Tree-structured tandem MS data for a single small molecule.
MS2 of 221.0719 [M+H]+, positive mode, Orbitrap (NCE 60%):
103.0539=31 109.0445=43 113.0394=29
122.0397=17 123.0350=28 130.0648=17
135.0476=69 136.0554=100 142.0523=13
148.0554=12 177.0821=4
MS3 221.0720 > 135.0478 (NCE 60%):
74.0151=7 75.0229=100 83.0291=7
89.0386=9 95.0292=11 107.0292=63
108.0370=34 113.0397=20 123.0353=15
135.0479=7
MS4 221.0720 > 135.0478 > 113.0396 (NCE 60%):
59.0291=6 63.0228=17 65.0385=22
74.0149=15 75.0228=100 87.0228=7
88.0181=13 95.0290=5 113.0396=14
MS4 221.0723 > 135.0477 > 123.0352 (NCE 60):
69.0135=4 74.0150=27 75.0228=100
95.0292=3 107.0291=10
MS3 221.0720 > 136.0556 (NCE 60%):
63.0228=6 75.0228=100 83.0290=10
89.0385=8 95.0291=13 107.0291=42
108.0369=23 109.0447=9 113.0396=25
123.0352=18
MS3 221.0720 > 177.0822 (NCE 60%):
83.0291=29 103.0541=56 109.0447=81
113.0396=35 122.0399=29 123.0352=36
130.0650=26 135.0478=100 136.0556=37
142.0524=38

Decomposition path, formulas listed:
C11H10FN2O2+ -(CO2)-> C10H10FN2+
formula	C11H9FN2O2
smiles	Cc1c(C(=O)O)cnn1-c1ccccc1F
